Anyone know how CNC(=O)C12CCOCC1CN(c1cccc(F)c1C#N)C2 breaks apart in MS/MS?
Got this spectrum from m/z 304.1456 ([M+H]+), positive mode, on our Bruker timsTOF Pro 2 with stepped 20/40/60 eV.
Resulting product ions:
<peaks>
97.065   0.110 [C6H9O+],
147.036   0.133 [C8H4FN2+],
149.052   0.284 [C8H6FN2+],
185.064   0.134 [C12H8FN+],
186.068   0.152,
187.067   0.366 [C11H8FN2+],
198.072   0.117 [C13H9FN+],
199.070   0.129,
200.080   0.167,
213.083   0.162 [C13H10FN2+],
245.109   1.000 [C14H14FN2O+],
304.146   0.836 [C16H19FN3O2+]
</peaks>
Collision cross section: 164.9
